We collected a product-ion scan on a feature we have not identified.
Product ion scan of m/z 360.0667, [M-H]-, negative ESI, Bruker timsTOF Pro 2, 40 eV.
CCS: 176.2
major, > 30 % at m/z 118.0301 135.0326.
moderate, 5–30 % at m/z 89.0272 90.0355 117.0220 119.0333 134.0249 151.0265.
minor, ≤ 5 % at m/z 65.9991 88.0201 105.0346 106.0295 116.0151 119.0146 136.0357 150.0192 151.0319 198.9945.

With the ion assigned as [M-H]-, the free molecule has mass 360.0667 + 1.0073 = 361.0740.
Candidates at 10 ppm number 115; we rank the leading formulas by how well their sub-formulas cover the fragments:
C13H16FN3O6S -1.1 ppm, 100%
C9H12F5N7OS -1.2 ppm, 100%
C14H9F2N7O3 +1.3 ppm, 100%
C11H10F3N7O4 -1.8 ppm, 100%
C16H15N3O5S +2.0 ppm, 100%
The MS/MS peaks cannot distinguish C16H15N3O5S from C14H9F2N7O3. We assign C16H15N3O5S (+2.0 ppm error, RDBE 11).
So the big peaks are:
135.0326 C7H5NO2-, loss of C9H9N2O3S
134.0249 C7H4NO2-, loss of C9H10N2O3S
118.0301 C7H4NO-, loss of C9H10N2O4S
117.0220 C7H3NO-, loss of C9H11N2O4S
105.0346 C7H5O-, loss of C9H9N3O4S
90.0355 C6H4N-, loss of C10H10N2O5S
89.0272 C6H3N-, loss of C10H11N2O5S
Substructures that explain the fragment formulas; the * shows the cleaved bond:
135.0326 *c1ccc(C)c([N+](=O)[O-])c1
134.0249 *c1ccc(C)c([N+](=O)[O-])c1
118.0301 *c1ccc(C)c([N+](*)=O)c1
117.0220 *c1ccc(C)c([N+](*)=O)c1
Confirmed: c1cc(S(=O)(=O)N2c3ccccc3CC2C(N)=O)cc([N+](=O)[O-])c1C (C16H15N3O5S).
